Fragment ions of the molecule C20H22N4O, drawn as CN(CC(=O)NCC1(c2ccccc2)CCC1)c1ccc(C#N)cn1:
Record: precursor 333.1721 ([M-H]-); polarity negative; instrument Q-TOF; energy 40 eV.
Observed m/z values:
strong (>30%): 103.0309 [C6H3N2-]
medium (5-30%): 131.0475 132.0561 [C7H6N3-] 157.0272
weak (<5%): 146.0704 172.0528 [C9H6N3O-]
